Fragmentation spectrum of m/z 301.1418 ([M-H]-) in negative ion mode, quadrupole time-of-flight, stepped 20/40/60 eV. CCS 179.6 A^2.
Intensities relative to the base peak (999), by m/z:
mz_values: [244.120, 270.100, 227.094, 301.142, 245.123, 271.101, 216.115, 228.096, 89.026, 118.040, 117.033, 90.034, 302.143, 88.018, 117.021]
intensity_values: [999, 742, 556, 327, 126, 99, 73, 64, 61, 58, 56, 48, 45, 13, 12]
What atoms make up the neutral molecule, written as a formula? C14H18N6O2
Elucidated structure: CNC(=O)NC1CCN(C(=O)c2cccc3nn[nH]c23)CC1
